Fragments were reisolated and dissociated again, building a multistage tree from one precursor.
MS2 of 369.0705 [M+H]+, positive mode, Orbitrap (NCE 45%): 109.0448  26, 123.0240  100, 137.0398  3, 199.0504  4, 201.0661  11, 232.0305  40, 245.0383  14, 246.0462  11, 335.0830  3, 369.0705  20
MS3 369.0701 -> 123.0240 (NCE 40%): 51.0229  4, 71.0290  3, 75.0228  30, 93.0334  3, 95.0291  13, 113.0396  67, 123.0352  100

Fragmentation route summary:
C19H14FN2O3S+ -(C12H10N2O2S)-> C7H4FO+
Which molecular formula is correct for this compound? C19H13FN2O3S. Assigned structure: O=C(CSc1ccc(-c2ccc3c(c2)OCO3)nn1)c1ccc(F)cc1.
